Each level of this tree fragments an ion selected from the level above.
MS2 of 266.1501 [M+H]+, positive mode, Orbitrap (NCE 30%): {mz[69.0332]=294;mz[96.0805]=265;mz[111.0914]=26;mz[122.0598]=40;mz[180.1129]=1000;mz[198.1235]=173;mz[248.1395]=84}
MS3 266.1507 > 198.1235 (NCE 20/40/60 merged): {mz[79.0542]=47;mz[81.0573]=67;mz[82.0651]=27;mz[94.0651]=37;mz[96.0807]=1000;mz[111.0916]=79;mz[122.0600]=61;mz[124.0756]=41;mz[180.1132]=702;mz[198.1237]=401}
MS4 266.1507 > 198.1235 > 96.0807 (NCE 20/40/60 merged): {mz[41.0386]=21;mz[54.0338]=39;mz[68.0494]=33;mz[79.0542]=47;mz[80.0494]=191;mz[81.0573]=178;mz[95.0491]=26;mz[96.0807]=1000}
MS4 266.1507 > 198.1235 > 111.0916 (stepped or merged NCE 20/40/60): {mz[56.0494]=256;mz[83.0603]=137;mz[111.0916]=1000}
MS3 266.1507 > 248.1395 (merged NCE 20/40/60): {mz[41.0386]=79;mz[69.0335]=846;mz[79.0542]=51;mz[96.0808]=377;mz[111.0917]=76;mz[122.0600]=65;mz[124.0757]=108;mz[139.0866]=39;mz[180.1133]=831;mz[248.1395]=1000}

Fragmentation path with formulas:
C13H20N3O3+ -(C4H4O)-> C9H16N3O2+ -(C3H6N2O2)-> C6H10N+
C13H20N3O3+ -(C4H4O)-> C9H16N3O2+ -(C3H5NO2)-> C6H11N2+
C13H20N3O3+ -(H2O)-> C13H18N3O2+
formula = C13H19N3O3
smiles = Cc1noc(CC2(O)CCCN(C(=O)C3CC3)C2)n1
